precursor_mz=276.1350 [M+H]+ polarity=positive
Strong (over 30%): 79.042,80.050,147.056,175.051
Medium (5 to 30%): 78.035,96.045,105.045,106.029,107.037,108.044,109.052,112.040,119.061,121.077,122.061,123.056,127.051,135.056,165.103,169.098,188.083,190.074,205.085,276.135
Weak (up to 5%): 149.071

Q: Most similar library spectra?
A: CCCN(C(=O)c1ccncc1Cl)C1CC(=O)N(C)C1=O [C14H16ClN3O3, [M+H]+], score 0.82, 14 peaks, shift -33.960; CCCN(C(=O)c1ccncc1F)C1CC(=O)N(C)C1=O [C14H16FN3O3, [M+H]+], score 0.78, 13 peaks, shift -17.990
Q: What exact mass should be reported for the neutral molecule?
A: 275.1270
Q: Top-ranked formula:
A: C14H17N3O3
Q: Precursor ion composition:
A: C14H18N3O3+
Q: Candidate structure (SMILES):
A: CCCN(C(=O)c1ccncc1)C1CC(=O)N(C)C1=O
Q: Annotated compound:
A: N-(1-methyl-2,5-dioxopyrrolidin-3-yl)-N-propylpyridine-4-carboxamide
Q: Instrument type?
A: Bruker timsTOF Pro 2
Q: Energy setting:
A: 40 eV
Q: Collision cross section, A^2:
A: 170.6
